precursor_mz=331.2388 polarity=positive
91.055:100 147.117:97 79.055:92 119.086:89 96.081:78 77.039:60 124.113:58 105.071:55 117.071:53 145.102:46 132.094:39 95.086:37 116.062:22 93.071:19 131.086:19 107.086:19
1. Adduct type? [M+H]+
2. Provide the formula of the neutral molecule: C20H30N2O2
3. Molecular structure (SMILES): Cc1cc(C)c(CCNC(=O)N2CCC(O)CC23CCC3)c(C)c1
4. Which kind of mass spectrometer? Bruker timsTOF Pro 2
5. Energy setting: 60 eV
6. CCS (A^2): 177.7
